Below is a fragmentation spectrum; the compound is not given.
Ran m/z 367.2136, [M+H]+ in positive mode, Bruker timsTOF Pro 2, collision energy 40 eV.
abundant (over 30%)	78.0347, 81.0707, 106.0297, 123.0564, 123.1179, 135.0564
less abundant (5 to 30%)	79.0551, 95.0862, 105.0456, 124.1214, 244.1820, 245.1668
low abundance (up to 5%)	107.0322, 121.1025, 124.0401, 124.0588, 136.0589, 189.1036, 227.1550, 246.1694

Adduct [M+H]+ -> M = 367.2136 - 1.0073 = 366.2063 Da
Candidates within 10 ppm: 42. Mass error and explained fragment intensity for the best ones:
C18H27FN4O3 -1.1 ppm, 94%
C21H26N4O2 +2.0 ppm, 94%
C19H31N2O3P -2.5 ppm, 94%
C14H23FN10O +6.3 ppm, 95%
Tie-break: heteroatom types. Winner C21H26N4O2 (+2.0 ppm, RDBE 11); runner-up C14H23FN10O needs more element kinds.
Taking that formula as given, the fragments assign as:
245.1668 C15H21N2O+, loss of C6H6N2O
135.0564 C7H7N2O+, loss of C14H20N2O
123.1179 C9H15+, loss of C12H12N4O2
123.0564 C6H7N2O+, loss of C15H20N2O
106.0297 C6H4NO+, loss of C15H23N3O
105.0456 C6H5N2+, loss of C15H22N2O2
95.0862 C7H11+, loss of C14H16N4O2
81.0707 C6H9+, loss of C15H18N4O2
78.0347 C5H4N+, loss of C16H23N3O2
Fragments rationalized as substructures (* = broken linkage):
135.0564 *CNC(=O)c1ccccn1
123.1179 *CC1C(*)C(C)CC1(C)C
81.0707 *C(C)CC(*)(C)C
The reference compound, CC1CC(C)(C)C(CNC(=O)c2ccccn2)C1NC(=O)c1ccccn1, has the formula C21H26N4O2.
